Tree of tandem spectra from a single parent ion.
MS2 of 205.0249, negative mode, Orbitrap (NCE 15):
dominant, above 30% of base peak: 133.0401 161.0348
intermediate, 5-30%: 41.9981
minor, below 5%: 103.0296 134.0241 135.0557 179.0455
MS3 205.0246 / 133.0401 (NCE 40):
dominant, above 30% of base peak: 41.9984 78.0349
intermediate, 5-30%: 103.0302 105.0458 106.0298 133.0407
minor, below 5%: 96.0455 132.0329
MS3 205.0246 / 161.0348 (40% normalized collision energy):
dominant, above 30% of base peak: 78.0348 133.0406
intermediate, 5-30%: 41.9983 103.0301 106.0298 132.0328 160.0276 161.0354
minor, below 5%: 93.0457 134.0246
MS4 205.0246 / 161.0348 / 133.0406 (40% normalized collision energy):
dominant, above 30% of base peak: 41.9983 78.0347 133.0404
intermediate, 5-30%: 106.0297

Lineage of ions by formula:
C9H5N2O4-, minus C2O3 gives C7H5N2O-
C9H5N2O4-, minus CO2 gives C8H5N2O2-, minus CO gives C7H5N2O-
ADDUCT	[M-H]-
FORMULA	C9H6N2O4
SMILES	O=C(O)CN1C(=O)c2ccncc2C1=O
